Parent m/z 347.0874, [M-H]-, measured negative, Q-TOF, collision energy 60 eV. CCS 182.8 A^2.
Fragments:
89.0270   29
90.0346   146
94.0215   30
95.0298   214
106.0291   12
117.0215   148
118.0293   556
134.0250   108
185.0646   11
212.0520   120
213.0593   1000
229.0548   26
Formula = C17H17FN2O3S
Smiles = CC1(NS(=O)(=O)c2ccc(NC(=O)c3ccc(F)cc3)cc2)CC1
